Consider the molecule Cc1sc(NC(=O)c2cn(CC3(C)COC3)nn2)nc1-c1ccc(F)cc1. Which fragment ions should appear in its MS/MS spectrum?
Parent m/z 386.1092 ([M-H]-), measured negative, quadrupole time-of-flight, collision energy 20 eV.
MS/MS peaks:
180.0285;22 [C9H7FNS-] 206.0320;31 [C10H7FN2S-] 207.0401;999 [C10H8FN2S-] 231.0405;150 300.0990;91 330.1086;21 358.1041;110 386.1105;123 [C18H17FN5O2S-]
Collision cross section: 204.4
